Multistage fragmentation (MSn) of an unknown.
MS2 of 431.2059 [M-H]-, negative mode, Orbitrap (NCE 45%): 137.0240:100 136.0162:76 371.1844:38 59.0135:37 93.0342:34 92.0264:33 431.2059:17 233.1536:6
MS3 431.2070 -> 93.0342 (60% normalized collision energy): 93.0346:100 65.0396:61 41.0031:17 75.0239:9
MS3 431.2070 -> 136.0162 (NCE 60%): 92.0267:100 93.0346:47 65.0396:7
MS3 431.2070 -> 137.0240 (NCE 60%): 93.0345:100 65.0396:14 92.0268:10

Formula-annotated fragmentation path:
C24H31O7- -(C18H26O6)-> C6H5O-
C24H31O7- -(C17H27O4)-> C7H4O3-
C24H31O7- -(C17H26O4)-> C7H5O3-
Question: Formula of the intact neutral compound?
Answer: C24H32O7
Question: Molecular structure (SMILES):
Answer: CC(=O)OC1CC(O)(C(C)C)C2C(OC(=O)c3ccc(O)cc3)CC3(C)OC3CC12C
